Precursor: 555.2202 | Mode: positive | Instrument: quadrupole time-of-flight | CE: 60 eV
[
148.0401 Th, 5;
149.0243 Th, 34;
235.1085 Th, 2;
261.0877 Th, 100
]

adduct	[2M+H]+
formula	C13H15N3O4
precursor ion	C26H31N6O8+
fragments	149.0243 C8H5O3+, 148.0401 C8H6NO2+
smiles	NC(=O)N1CCC(NC(=O)c2cccc(C(=O)O)c2)C1
